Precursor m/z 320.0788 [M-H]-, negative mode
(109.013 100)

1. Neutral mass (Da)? 321.0857
2. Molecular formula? C16H19NO2S2
3. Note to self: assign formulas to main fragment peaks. 109.013 C6H5S-
4. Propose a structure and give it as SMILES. Cc1ccc(S(=O)(=O)NCCSc2ccccc2)c(C)c1
5. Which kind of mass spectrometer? Bruker timsTOF Pro 2
6. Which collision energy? 60 eV
7. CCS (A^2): 175.2
